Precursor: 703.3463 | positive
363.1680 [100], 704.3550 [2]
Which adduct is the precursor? [2M+Na]+. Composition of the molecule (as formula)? C20H24N2O3. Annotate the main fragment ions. 363.1680 C20H24N2NaO3+. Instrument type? Bruker timsTOF Pro 2. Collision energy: 20 eV. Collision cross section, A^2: 262.5.
